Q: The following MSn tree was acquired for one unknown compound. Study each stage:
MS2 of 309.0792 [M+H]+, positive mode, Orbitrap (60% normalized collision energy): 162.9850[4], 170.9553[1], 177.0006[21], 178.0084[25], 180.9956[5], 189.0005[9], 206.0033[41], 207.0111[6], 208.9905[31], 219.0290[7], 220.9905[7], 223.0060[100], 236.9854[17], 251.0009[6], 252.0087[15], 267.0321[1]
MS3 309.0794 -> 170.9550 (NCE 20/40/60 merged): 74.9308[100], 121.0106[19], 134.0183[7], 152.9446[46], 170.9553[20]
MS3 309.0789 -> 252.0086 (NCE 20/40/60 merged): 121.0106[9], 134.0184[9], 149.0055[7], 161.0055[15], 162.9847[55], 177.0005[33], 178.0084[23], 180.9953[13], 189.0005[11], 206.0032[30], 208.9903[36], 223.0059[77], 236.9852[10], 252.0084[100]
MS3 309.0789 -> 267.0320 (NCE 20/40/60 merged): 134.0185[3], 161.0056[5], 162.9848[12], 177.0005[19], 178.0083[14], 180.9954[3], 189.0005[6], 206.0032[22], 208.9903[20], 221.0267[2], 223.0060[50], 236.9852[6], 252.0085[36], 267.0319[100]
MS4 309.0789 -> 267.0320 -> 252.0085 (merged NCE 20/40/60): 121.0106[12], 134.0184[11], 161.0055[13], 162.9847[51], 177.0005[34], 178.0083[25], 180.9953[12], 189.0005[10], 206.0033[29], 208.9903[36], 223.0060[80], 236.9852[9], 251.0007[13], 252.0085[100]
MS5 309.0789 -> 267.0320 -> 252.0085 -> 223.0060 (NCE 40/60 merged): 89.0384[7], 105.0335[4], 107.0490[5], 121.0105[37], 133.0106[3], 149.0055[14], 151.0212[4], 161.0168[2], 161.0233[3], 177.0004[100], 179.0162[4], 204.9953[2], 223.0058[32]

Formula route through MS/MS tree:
C15H17O5S+ -(C4H9)-> C11H8O5S+
C15H17O5S+ -(C3H6)-> C12H11O5S+ -(CH3)-> C11H8O5S+ -(CHO)-> C10H7O4S+
Formula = C15H16O5S
Smiles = COc1ccc2cc(C(=O)OC(C)C)sc(=O)c2c1OC
